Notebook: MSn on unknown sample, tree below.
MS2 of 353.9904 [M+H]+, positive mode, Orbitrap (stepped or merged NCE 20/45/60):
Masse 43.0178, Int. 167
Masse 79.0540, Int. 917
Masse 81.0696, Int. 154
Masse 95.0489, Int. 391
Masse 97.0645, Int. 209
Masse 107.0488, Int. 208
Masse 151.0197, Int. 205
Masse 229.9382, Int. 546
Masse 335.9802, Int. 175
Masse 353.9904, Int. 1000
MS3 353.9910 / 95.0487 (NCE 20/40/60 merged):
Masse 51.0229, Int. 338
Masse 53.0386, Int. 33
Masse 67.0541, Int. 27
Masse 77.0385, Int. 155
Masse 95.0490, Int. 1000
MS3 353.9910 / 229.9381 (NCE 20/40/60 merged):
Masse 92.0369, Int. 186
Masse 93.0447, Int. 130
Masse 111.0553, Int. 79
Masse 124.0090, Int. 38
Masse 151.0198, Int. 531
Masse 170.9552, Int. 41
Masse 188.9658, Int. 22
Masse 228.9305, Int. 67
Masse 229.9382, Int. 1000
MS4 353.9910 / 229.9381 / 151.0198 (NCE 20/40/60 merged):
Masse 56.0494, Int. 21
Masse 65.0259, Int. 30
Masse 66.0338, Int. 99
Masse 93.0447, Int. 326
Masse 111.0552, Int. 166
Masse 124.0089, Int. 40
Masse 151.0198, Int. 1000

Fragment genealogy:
C13H13BrN3O2S+, minus C7H6BrN3OS gives C6H7O+
C13H13BrN3O2S+, minus C7H8O2 gives C6H5BrN3S+, minus Br gives C6H5N3S+
Proposed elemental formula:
C13H12BrN3O2S
What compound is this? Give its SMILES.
O=C1OC(CSc2nc3ncc(Br)cc3[nH]2)CC12CC2
